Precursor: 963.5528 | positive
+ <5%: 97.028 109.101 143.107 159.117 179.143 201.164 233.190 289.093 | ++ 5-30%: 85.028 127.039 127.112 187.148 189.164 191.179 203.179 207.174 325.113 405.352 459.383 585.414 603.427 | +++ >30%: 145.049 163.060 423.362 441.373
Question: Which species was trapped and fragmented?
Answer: [M+H]+
Question: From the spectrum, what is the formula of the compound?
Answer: C48H82O19
Question: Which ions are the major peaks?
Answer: 603.427 C36H59O7+; 585.414 C36H57O6+; 325.113 C12H21O10+; 289.093 C12H17O8+; 163.060 C6H11O5+; 145.049 C6H9O4+; 127.039 C6H7O3+; 85.028 C4H5O2+
Question: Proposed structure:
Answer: CC(CCC(OC1OC(COC2OC(CO)C(O)C(O)C2O)C(O)C(O)C1O)C(C)(C)O)C1CCC2(C)C3CC=C4C(CCC(OC5OC(CO)C(O)C(O)C5O)C4(C)C)C3(C)C(O)CC12C
Question: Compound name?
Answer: Mogroside III
Question: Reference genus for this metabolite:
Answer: Siraitia
Question: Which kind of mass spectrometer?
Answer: Orbitrap ID-X
Question: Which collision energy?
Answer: NCE 20
